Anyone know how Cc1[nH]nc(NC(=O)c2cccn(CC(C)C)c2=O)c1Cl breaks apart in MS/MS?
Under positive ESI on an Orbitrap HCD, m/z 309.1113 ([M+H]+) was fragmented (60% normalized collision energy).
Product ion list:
major (over 30%): [140.0339 / 122.0233 [C6H4NO2+] / 112.0390]
moderate (5 to 30%): [57.0696 [C4H9+]]
minor (up to 5%): [84.0441 / 94.0284 [C5H4NO+] / 200.0690 [C10H8N4O+]]
